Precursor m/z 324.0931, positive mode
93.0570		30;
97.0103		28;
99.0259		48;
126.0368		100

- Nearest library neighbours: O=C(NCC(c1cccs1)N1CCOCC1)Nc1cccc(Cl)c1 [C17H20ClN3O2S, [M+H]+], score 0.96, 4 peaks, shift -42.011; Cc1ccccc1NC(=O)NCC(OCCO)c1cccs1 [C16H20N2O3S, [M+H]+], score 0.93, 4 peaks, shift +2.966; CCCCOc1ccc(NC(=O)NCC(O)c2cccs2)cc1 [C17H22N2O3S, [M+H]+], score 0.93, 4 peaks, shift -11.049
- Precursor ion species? [M+H]+
- Which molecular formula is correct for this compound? C15H18ClN3OS
- Label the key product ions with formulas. 126.0368 C6H8NS+, 99.0259 C5H7S+, 93.0570 C6H7N+
- Structure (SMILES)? CN(C)C(CNC(=O)Nc1ccc(Cl)cc1)c1cccs1
- MS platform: Orbitrap ID-X
- CE: 60% (normalized)
